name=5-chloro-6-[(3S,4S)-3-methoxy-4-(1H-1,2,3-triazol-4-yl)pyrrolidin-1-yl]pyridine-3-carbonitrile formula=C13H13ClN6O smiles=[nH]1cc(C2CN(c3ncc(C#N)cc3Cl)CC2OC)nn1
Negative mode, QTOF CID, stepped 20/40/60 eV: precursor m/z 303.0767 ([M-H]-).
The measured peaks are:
strong (>30%): 271.0509 303.0770 152.0022
medium (5-30%): 116.0263 180.0573 207.0684 235.0740 216.0334
